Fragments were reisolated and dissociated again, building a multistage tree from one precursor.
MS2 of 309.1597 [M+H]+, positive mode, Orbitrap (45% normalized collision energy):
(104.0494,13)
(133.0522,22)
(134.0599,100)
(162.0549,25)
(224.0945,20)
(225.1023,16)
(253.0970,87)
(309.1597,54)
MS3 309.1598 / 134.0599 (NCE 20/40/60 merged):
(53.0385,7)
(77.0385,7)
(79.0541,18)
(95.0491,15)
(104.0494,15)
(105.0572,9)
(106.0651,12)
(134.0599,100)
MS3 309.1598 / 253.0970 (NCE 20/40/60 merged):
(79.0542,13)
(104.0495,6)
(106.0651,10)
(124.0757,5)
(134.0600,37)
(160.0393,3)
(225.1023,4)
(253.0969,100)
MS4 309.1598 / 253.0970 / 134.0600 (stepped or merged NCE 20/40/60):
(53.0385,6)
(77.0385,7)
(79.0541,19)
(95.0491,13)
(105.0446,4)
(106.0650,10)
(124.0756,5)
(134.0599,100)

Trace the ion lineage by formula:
C19H21N2O2+, minus C11H13NO gives C8H8NO+
C19H21N2O2+, minus C4H8 gives C15H13N2O2+, minus C7H5NO gives C8H8NO+
FORMULA: C19H20N2O2
SMILES: CCCCN(C(=O)c1cc2nc(C)ccc2o1)c1ccccc1
